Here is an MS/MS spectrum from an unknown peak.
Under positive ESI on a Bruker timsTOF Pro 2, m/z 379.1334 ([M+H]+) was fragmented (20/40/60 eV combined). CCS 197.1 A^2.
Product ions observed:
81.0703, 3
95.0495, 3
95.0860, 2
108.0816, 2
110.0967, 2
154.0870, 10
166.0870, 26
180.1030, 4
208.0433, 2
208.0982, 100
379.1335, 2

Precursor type [M+H]+; M(neutral) = 379.1334 - 1.0073 = 378.1261 Da.
131 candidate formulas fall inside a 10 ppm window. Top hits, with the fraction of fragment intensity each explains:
C19H18N6OS -0.4 ppm, 100%
C11H22N8O3S2 +1.3 ppm, 100%
C18H22N2O5S +3.1 ppm, 100%
Equal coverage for C18H22N2O5S and C19H18N6OS in the MS/MS; the formula we report is C18H22N2O5S (+3.1 ppm, RDBE 9).
Given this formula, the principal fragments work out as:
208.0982 C11H14NO3+, loss of C7H9NO2S
180.1030 C10H14NO2+, loss of C8H9NO3S
166.0870 C9H12NO2+, loss of C9H11NO3S
154.0870 C8H12NO2+, loss of C10H11NO3S
81.0703 C6H9+, loss of C12H14N2O5S
Portions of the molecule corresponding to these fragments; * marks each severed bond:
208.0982 *C(=O)CCN1C(=O)C2CCCCC2C1=O
180.1030 *CCN1C(=O)C2CCCCC2C1=O
166.0870 *CN1C(=O)C2CCCCC2C1=O
154.0870 *N1C(=O)C2CCCCC2C1=O
What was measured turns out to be CS(=O)(=O)c1cccc(NC(=O)CCN2C(=O)C3CCCCC3C2=O)c1, i.e. C18H22N2O5S.
